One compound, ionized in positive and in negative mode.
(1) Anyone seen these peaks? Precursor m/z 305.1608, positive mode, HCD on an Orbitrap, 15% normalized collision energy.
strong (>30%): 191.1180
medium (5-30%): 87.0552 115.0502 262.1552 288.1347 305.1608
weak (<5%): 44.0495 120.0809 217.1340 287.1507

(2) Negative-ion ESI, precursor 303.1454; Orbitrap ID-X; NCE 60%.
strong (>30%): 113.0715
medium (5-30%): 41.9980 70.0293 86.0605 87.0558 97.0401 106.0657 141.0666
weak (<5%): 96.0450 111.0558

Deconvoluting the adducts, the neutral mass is 304.1535 from 305.1608 as [M+H]+; 304.1527 from 303.1454 as [M-H]-.
Formula: C15H20N4O3
Annotated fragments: from the [M-H]- precursor, 113.0715 C5H9N2O-, 106.0657 C7H8N-, 97.0401 C4H5N2O-, 86.0605 C4H8NO-, 41.9980 CNO-
Connectivity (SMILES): Cc1ccc(N2CCC(NC(=O)C(C)NC(N)=O)C2=O)cc1
